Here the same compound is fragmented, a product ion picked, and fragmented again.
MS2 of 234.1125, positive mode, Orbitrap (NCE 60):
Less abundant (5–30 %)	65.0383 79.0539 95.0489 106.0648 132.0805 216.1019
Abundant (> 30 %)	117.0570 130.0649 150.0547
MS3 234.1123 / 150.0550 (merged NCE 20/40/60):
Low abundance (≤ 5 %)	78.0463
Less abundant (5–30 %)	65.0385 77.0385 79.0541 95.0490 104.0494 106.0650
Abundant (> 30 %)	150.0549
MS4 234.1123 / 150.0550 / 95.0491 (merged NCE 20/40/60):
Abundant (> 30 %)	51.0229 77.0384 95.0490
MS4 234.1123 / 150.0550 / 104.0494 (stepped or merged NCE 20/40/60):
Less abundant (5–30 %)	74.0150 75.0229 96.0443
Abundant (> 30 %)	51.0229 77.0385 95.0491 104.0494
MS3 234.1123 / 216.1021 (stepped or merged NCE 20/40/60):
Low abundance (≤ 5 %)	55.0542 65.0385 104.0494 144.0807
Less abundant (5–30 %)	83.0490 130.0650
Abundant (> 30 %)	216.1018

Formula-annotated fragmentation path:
C13H16NO3+, minus C5H8O gives C8H8NO2+, minus C2HNO gives C6H7O+
C13H16NO3+, minus C5H8O gives C8H8NO2+, minus CH2O2 gives C7H6N+
C13H16NO3+, minus H2O gives C13H14NO2+
Ion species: [M+H]+. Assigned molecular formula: C13H15NO3. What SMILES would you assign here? O=C(O)c1ccc(N2CC3CCC(C2)O3)cc1.
